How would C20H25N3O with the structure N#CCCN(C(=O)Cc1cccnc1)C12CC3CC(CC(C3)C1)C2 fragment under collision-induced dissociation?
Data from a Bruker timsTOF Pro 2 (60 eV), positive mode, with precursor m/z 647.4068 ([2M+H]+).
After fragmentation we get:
324.2080	100
135.1178	26
152.0521	7
206.1547	6
79.0538	2
Collision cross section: 263.3
